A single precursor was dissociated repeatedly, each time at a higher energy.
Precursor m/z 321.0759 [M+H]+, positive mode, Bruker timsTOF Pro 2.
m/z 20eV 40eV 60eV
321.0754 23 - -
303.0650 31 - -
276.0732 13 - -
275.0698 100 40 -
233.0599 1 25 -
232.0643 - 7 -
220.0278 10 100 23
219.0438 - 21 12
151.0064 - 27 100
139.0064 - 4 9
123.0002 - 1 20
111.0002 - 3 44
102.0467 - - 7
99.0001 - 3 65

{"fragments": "303.0650 C14H12ClN4O2+; 275.0698 C13H12ClN4O+; 233.0599 C11H10ClN4+; 220.0278 C10H7ClN3O+; 219.0438 C10H8ClN4+; 111.0002 C6H4Cl+", "formula": "C14H13ClN4O3", "smiles": "Cc1nc(C(=O)NC2(C(=O)O)CC2)nn1-c1ccccc1Cl"}
